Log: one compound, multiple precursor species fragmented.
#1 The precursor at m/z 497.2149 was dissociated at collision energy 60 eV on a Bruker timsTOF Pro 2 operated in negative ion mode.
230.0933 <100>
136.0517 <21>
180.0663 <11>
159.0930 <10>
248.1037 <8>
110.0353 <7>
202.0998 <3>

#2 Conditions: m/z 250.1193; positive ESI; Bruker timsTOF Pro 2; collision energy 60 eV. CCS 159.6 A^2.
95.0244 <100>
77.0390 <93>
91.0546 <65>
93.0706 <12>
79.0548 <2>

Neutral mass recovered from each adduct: 249.1111 from 497.2149 as [2M-H]-, 249.1120 from 250.1193 as [M+H]+.
Neutral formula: C12H15N3O3. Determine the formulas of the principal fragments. from the [M+H]+ precursor, 95.0244 C4H3N2O+, 93.0706 C7H9+, 91.0546 C7H7+, 77.0390 C6H5+. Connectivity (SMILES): O=C(NC1CC2CC(C(=O)O)CC21)c1ccn[nH]1. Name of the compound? rac-(1R,5R,6S)-6-(1H-pyrazole-5-amido)bicyclo[3.2.0]heptane-3-carboxylic acid.
